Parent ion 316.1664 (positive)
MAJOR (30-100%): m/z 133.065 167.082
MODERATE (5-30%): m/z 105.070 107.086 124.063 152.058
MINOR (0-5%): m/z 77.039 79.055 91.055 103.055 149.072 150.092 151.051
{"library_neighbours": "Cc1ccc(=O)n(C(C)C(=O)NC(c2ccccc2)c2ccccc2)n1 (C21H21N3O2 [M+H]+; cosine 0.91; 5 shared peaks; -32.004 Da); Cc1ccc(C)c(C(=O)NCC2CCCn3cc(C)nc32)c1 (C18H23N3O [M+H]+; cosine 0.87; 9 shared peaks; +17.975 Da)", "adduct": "[M+H]+", "neutral_mass": "315.1583", "formula": "C17H21N3O3", "diagnostic_ions": "77.039 = phenyl", "groups": "amide; methoxy; benzene ring; pyrimidine", "smiles": "c1c(C)cc(C)cc1C(=O)NC(C)(C)c1ncc(OC)c(=O)[nH]1", "instrument": "Bruker timsTOF Pro 2", "collision_energy": "40 eV", "ccs": "183.3"}
